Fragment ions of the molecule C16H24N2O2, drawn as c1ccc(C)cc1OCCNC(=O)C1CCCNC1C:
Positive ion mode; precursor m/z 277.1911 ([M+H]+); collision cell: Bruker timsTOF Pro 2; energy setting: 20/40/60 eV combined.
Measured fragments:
S [>30%]	277.1899, 126.0933 [C7H12NO+], 171.1063 [C12H13N+]
M [5-30%]	178.1215, 98.1083
CCS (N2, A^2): 170.9
